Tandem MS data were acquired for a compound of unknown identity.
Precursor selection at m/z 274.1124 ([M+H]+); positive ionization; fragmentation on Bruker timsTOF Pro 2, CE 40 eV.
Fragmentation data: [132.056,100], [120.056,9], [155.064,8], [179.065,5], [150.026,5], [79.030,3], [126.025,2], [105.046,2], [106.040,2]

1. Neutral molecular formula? C13H15N5S
2. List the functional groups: aniline nitrogen; imidazole; thiazole
3. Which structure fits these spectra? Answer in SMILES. CCCc1cnc(NCc2cnc3cnccn23)s1
